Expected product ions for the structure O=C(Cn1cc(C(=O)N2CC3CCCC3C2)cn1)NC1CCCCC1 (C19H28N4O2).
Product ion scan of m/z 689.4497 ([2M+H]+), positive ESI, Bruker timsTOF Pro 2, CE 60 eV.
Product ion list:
<MZ>152.0457 234.1236 263.1498 345.2294</MZ>
<y>4 9 44 100</y>
Ion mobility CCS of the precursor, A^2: 269.9
